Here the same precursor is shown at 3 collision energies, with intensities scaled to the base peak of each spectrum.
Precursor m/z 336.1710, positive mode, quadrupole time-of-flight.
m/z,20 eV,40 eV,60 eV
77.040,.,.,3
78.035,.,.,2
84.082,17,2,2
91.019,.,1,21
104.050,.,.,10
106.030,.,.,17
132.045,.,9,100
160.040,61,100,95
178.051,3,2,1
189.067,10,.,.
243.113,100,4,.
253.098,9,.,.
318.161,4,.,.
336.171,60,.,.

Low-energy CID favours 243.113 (C14H15N2O2+), whereas high-energy CID favours 132.045 (C8H6NO+).
Q: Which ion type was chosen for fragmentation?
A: [M+H]+
Q: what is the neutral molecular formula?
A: C20H21N3O2
Q: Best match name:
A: 1-(2-methyl-1,3-benzoxazole-4-carbonyl)-N-phenylpiperidin-3-amine
Q: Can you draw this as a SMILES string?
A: c1ccccc1NC1CCCN(C(=O)c2cccc3oc(C)nc23)C1
